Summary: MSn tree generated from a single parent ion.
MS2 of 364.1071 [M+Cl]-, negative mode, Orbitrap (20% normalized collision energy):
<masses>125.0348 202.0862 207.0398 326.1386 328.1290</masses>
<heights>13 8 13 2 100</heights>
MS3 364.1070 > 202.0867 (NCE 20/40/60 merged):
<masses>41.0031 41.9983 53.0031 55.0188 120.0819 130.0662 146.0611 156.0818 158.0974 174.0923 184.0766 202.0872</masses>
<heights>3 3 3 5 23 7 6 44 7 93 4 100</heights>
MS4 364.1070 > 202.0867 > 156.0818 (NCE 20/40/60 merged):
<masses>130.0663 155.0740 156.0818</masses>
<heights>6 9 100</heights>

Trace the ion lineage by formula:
C17H19ClN3O4- -(C5H7ClN2O2)-> C12H12NO2- -(CH2O2)-> C11H10N-
- Provide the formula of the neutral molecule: C17H19N3O4
- Resolved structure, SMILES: O=C(CCC(=O)NNC(=O)c1ccco1)Nc1ccc(C)cc1C
